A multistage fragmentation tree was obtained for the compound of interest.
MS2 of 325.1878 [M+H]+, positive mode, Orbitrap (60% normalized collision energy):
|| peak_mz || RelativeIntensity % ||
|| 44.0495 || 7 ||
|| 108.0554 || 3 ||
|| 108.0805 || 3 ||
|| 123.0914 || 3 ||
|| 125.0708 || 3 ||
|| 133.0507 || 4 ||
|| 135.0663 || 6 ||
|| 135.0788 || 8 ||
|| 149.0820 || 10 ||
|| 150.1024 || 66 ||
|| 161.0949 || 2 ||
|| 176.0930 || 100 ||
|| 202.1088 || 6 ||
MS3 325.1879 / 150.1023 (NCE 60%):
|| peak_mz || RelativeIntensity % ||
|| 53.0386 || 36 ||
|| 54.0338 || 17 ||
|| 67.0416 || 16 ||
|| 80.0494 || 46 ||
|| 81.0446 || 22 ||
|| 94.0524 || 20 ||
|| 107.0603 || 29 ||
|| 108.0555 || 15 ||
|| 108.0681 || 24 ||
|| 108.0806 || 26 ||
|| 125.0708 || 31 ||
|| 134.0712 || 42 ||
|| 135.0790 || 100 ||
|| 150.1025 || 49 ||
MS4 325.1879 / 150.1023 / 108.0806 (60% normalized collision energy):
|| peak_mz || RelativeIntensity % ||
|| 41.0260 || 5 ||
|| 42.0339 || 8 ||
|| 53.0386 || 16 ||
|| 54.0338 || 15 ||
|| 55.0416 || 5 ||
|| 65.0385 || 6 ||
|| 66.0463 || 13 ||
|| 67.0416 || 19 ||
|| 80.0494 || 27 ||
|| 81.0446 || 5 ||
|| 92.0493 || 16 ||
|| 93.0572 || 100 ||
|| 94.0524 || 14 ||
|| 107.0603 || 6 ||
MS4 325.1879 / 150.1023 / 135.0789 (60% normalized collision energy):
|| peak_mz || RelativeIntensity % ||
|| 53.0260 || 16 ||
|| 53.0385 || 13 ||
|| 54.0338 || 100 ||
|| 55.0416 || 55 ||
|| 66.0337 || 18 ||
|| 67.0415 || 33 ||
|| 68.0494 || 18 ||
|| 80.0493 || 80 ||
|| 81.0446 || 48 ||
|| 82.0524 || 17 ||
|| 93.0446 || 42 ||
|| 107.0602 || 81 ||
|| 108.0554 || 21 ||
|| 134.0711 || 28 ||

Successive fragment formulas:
C16H21N8+, minus C8H9N5 gives C8H12N3+, minus CH2N2 gives C7H10N+
C16H21N8+, minus C8H9N5 gives C8H12N3+, minus CH3 gives C7H9N3+
{"formula": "C16H20N8", "smiles": "C1CN(c2ncc(CC)cn2)CCN1c1ncnc2c1ncn2C"}
